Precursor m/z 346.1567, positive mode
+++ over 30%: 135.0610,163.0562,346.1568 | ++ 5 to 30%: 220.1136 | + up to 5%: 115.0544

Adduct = [M+H]+
Formula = C18H20FN3O3
Fragments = 220.1136 C13H15FNO+; 163.0562 C10H8FO+; 135.0610 C9H8F+
Smiles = Cc1nnc(C2CN(C(=O)C3(c4ccccc4F)CC3)CC(C)O2)o1
Instrument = Bruker timsTOF Pro 2
Collision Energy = 20 eV
Ccs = 173.9
